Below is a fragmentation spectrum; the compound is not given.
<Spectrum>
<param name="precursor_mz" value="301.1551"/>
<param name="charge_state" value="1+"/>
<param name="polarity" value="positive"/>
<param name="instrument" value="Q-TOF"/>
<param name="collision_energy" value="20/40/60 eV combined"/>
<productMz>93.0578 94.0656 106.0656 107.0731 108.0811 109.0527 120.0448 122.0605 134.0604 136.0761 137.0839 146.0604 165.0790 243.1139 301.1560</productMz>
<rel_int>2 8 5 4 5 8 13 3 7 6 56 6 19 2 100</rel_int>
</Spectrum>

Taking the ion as [M+H]+, the neutral mass is 301.1551 - 1.0073 = 300.1478 Da.
How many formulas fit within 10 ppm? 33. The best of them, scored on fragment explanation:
C17H20N2O3 +1.4 ppm, 100%
C11H21N6O2P +4.9 ppm, 100%
C10H17FN8O2 +6.6 ppm, 100%
Tie-break: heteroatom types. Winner C17H20N2O3 (+1.4 ppm, RDBE 9); runner-up C11H21N6O2P needs more element kinds.
Product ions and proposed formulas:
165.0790 C9H11NO2+, loss of C8H10NO
146.0604 C9H8NO+, loss of C8H13NO2
137.0839 C8H11NO+, loss of C9H10NO2
134.0604 C8H8NO+, loss of C9H13NO2
120.0448 C7H6NO+, loss of C10H15NO2
109.0527 C6H7NO+, loss of C11H14NO2
94.0656 C6H8N+, loss of C11H13NO3
Explained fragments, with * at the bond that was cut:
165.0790 *N1CC(CO)Oc2ccccc21
137.0839 *Cc1cc(OC)cc(C)n1
134.0604 *Cc1cc(OC)cc(C)n1
120.0448 *c1cc(OC)cc(C)n1
In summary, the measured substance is c12ccccc1OC(CO)CN2Cc1cc(OC)cc(C)n1, of composition C17H20N2O3.
